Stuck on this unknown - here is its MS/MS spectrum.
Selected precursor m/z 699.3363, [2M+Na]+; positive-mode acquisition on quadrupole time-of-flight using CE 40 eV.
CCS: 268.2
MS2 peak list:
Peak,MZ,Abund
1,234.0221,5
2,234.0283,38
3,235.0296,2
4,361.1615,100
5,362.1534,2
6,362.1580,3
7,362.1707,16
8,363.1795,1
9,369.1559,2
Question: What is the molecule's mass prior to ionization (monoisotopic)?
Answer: 338.1743
Question: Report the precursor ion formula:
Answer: C38H44N8NaO4+
Question: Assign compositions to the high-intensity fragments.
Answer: 234.0283 C11H5N3NaO2+
Question: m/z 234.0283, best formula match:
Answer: C11H5N3NaO2+
Question: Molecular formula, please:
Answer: C19H22N4O2
Question: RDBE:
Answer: 11
Question: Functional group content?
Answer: amide; benzene ring; pyrazole; pyrimidine
Question: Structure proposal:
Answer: CC1CC1CN(C(=O)c1c[nH]n2c1nc(=O)c1ccccc12)C(C)C
